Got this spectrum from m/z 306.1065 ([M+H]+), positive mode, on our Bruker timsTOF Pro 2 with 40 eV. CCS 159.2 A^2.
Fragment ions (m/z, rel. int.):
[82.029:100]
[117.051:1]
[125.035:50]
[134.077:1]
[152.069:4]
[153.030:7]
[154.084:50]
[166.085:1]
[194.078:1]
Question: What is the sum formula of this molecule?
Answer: C12H14F3N3O3
Question: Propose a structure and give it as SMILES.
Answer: O=C(Cn1ccc(=O)[nH]c1=O)N1CCCC(C(F)(F)F)C1
Question: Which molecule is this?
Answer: 1-{2-oxo-2-[3-(trifluoromethyl)piperidin-1-yl]ethyl}-1,2,3,4-tetrahydropyrimidine-2,4-dione
